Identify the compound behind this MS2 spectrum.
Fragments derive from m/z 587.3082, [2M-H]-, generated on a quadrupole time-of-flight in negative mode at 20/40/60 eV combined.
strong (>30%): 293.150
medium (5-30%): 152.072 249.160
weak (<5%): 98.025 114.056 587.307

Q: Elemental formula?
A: C15H22N2O4
Q: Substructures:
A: carboxylic acid, amide, lactam, pyrrolidine
Q: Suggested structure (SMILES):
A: C1(N2CC(C(=O)N3CCC(C(=O)O)C3)CC2=O)CCCC1
